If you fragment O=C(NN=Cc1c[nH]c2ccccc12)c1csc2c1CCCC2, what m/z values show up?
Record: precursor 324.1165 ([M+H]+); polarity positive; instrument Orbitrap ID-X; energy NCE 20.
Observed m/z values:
data = [(123.055, 15), (137.041, 2), (139.057, 4), (143.060, 19), (165.037, 100), (182.063, 2), (186.066, 7), (207.059, 2), (324.116, 99)]
